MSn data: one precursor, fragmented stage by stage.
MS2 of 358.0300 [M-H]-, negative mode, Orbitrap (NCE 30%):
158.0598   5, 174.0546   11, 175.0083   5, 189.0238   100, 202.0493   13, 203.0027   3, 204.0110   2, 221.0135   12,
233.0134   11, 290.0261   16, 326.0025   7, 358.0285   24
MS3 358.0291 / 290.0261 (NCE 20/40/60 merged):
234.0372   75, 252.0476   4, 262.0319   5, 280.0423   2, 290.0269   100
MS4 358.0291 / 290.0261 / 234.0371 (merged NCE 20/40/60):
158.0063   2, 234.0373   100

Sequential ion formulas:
C18H13ClNO3S-, minus CH5ClO gives C17H8NO2S-, minus C2O2 gives C15H8NS-
1. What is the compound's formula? C18H14ClNO3S
2. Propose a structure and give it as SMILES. COC(=O)C1C(=O)c2ccccc2N=C1SCc1ccccc1Cl
